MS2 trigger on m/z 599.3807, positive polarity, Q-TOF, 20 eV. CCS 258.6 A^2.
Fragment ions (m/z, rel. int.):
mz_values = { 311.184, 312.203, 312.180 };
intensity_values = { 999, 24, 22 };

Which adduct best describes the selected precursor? [2M+Na]+. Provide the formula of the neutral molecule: C16H24N4O. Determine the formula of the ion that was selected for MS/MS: C32H48N8NaO2+. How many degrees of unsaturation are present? 7.
